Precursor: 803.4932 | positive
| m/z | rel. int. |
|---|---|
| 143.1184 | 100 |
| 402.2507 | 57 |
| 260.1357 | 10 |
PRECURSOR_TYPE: [2M+H]+. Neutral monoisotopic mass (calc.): 401.2427. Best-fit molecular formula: C21H31N5O3. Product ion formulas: 402.2507 C21H32N5O3+, 143.1184 C7H15N2O+. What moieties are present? amide, tertiary amine, urea, benzene ring, piperazine, morpholine. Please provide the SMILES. CN1CCN(C(=O)c2ccc(CNC(=O)N3CCN4CCOCC4C3)cc2)CC1. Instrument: Bruker timsTOF Pro 2. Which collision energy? 40 eV. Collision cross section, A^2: 283.4.
